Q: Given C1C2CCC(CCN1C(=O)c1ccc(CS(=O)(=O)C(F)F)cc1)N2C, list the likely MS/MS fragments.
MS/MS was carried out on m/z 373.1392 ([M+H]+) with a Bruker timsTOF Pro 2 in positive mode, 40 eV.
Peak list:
m/z 258.173   100 = C16H22N2O+; 118.042   28; 233.009   11 = C9H7F2O3S+; 373.140   10 = C17H23F2N2O3S+; 98.098   8 = C6H12N+; 230.179   6; 83.074   5 = C5H9N+; 90.047   4; 199.136   3; 124.113   3 = C8H14N+; 97.090   2 = C6H11N+.
CCS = 188.5
